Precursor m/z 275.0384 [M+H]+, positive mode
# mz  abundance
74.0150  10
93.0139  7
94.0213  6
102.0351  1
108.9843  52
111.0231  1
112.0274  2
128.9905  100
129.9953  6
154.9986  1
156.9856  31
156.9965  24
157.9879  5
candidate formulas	C14H8ClFN2O (+0.7 ppm), C11H9ClF2N2O2 (-3.4 ppm), C14H10O4S (+4.2 ppm), C8H11N4O3PS (+7.9 ppm), C9H10F4O3S (+8.9 ppm); 47 CHNOPSFCl formulas within 10 ppm
formula	C14H8ClFN2O
smiles	N#Cc1cccc(NC(=O)c2ccc(Cl)cc2F)c1
name	4-chloro-N-(3-cyanophenyl)-2-fluorobenzamide
instrument	Bruker timsTOF Pro 2
collision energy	60 eV
ccs	162.6
